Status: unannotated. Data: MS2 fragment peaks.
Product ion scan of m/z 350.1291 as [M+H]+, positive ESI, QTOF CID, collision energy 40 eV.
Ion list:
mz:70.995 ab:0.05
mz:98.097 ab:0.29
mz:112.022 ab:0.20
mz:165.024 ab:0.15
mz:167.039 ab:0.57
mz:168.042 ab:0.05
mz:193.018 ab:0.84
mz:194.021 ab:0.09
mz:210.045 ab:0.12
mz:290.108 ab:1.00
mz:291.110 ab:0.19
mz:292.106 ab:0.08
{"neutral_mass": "349.1209", "formula": "C15H19N5O3S", "smiles": "C1CCC(NC(=O)c2sc(-c3nnc[nH]3)nc2C)(C(=O)OC)CC1"}
